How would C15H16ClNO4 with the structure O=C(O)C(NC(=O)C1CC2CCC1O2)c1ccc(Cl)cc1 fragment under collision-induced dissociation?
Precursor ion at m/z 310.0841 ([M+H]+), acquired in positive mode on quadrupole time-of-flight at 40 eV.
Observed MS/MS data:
77.039 (43), 79.055 (97), 81.034 (81), 81.070 (4), 95.050 (6), 97.065 (44), 107.049 (7), 113.016 (27), 125.060 (25), 140.027 (41), 141.011 (78), 169.006 (100)
Ion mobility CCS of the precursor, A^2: 172.3
